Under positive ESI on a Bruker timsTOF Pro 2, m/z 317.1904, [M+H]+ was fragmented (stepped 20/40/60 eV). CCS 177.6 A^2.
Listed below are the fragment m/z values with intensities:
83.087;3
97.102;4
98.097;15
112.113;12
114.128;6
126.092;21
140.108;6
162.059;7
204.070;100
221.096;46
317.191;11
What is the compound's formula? C15H28N2O3S. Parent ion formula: C15H29N2O3S+. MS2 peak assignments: 221.096 C8H17N2O3S+; 204.070 C8H14NO3S+; 126.092 C7H12NO+; 112.113 C7H14N+; 98.097 C6H12N+. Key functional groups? amide, sulfonamide, piperidine. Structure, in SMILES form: CC1CCC(NS(=O)(=O)CC(=O)N2CCC(C)CC2)CC1. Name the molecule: N-(4-methylcyclohexyl)-2-(4-methylpiperidin-1-yl)-2-oxoethane-1-sulfonamide.
